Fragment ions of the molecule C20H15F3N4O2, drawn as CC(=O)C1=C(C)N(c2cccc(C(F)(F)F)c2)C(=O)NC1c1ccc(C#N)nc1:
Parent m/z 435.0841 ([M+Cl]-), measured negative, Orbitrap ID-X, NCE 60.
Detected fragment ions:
312.0734 ... 0.29 | 310.0595 ... 0.12 | 169.0405 ... 0.12 | 160.0374 ... 0.43 | 103.0297 ... 1.00 | 41.9981 ... 0.26
